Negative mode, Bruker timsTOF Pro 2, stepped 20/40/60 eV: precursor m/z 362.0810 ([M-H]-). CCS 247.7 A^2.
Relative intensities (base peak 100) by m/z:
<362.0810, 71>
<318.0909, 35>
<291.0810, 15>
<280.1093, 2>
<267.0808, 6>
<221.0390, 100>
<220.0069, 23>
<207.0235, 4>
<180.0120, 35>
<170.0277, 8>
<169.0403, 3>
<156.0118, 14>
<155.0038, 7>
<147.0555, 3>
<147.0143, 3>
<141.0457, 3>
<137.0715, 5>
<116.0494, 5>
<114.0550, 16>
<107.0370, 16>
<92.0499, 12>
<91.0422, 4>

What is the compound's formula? C16H17N3O5S. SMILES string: CS(=O)(=O)c1ccccc1-n1cc(C(=O)N2CCCC2C(=O)O)cn1. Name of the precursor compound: 1-[1-(2-methanesulfonylphenyl)-1H-pyrazole-4-carbonyl]pyrrolidine-2-carboxylic acid.
